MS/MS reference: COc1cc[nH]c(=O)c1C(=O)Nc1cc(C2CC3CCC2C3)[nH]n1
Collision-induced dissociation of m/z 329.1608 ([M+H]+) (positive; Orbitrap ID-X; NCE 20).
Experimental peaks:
# large, >30%
170.045 329.161 178.134 152.034
# small, <5%
311.151
